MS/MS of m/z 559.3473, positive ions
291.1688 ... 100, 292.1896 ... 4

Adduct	[2M+Na]+
Neutral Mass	268.1787
Formula	C14H24N2O3
Fragments	291.1688 C14H24N2NaO3+
Instrument	Bruker timsTOF Pro 2
Collision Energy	20 eV
Ccs	233.2
